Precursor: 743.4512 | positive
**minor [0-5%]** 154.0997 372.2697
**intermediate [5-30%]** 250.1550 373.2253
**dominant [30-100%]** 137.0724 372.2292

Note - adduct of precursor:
[2M+H]+
Which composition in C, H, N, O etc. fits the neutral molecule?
C21H29N3O3
Ion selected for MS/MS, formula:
C42H59N6O6+
Main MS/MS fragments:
372.2292 C21H30N3O3+, 250.1550 C13H20N3O2+, 137.0724 C7H9N2O+
Functional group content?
amide, benzene ring, pyrazole
Write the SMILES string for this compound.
C(=O)(NCC1(c2ccc(OCC)cc2)CCOCC1)c1cn(C)nc1CC
Instrument:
Bruker timsTOF Pro 2
Which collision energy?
40 eV
Collision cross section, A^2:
282.3
